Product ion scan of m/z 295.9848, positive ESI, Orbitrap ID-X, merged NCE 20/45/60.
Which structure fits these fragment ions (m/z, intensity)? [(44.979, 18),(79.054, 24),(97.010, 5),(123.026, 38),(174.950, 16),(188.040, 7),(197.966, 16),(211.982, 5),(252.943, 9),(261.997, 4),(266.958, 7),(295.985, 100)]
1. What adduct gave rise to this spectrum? [M+H-H2O]+
2. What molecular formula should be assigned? C11H12BrN3OS
3. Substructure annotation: alcohol; aniline nitrogen; thiophene; pyrimidine; aryl bromide
4. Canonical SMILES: CC(O)(CNc1ncc(Br)cn1)c1cccs1
